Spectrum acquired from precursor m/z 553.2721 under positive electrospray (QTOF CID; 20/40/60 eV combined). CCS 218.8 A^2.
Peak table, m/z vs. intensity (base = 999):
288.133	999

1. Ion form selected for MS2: [2M+Na]+
2. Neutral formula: C13H19N3O3
3. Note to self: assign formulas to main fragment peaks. 288.133 C13H19N3NaO3+
